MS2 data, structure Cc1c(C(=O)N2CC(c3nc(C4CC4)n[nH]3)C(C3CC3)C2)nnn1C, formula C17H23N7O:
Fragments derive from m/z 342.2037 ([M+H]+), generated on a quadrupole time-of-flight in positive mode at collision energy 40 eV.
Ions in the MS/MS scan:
{mz: 96.045; RelativeIntensity: 33.8 / mz: 97.077; RelativeIntensity: 14.9 / mz: 98.061; RelativeIntensity: 100.0 / mz: 108.082; RelativeIntensity: 11.4; ion: C7H10N+ / mz: 110.072; RelativeIntensity: 19.6; ion: C5H8N3+ / mz: 124.052; RelativeIntensity: 13.9; ion: C5H6N3O+ / mz: 136.088; RelativeIntensity: 16.8; ion: C7H10N3+ / mz: 148.088; RelativeIntensity: 22.3; ion: C8H10N3+ / mz: 160.088; RelativeIntensity: 11.2; ion: C9H10N3+ / mz: 174.100; RelativeIntensity: 24.2 / mz: 175.102; RelativeIntensity: 17.2 / mz: 186.104; RelativeIntensity: 12.6; ion: C11H12N3+ / mz: 188.117; RelativeIntensity: 27.4 / mz: 190.135; RelativeIntensity: 44.5; ion: C11H16N3+ / mz: 200.119; RelativeIntensity: 9.0; ion: C12H14N3+ / mz: 202.135; RelativeIntensity: 8.6; ion: C12H16N3+ / mz: 215.130; RelativeIntensity: 12.6; ion: C12H15N4+ / mz: 217.146; RelativeIntensity: 27.2; ion: C12H17N4+ / mz: 219.162; RelativeIntensity: 9.4; ion: C12H19N4+ / mz: 229.145; RelativeIntensity: 15.8; ion: C13H17N4+}
CCS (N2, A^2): 183.7
